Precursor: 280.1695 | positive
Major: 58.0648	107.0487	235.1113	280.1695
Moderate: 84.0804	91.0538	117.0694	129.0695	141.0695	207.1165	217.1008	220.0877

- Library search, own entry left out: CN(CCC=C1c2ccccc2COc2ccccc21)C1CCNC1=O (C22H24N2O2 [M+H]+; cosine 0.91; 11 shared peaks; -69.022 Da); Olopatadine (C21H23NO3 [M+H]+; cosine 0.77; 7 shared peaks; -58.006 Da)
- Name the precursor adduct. [M+H]+
- Which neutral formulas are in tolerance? C19H21NO (-0.3 ppm), C9H19F2N7O (+1.1 ppm), C11H23ClFN5 (-1.4 ppm), C16H22FNO2 (-4.4 ppm); 6 CHNOPSFCl formulas within 5 ppm
- Top-ranked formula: C19H21NO
- Give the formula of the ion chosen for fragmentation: C19H22NO+
- From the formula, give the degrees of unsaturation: 10
- Which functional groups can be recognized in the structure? tertiary amine; benzene ring
- Give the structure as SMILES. CN(C)CCC=C1c2ccccc2COc2ccccc21
- Known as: doxepin
- MS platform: Orbitrap ID-X
- Collision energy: NCE 30%
